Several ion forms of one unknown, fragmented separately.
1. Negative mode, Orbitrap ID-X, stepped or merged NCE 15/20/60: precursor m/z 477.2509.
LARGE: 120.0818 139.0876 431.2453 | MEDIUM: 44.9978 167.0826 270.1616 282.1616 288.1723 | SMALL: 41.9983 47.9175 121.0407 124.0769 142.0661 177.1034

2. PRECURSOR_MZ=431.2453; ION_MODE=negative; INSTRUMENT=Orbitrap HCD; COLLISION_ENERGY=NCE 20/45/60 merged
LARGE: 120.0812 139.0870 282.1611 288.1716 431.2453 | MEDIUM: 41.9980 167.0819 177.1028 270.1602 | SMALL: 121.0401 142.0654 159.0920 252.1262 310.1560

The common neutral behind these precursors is 432.2527 from 477.2509 as [M+HCOO]-; 432.2526 from 431.2453 as [M-H]-.
1. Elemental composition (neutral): C26H32N4O2
2. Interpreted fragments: from the [M-H]- precursor, 288.1716 C16H22N3O2-, 282.1611 C17H20N3O-, 167.0819 C8H11N2O2-, 139.0870 C7H11N2O-, 120.0812 C8H10N-
3. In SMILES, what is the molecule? Cc1cc(C)cc(NC(=O)CN2CCC(C(=O)NCCc3c[nH]c4ccccc34)CC2)c1
